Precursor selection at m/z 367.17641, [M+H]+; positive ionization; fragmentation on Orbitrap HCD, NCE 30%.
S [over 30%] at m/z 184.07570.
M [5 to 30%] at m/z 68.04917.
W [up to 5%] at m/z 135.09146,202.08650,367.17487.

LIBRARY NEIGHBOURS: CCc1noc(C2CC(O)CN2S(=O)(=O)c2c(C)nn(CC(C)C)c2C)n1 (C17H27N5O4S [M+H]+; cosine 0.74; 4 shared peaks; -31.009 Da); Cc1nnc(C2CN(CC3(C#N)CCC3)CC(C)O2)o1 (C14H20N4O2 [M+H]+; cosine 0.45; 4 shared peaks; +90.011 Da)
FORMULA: C20H22N4O3
SMILES: N1(C(=O)c2cc3ccc(C)cc3nc2C)CC(O)CC1c1nnc(CC)o1
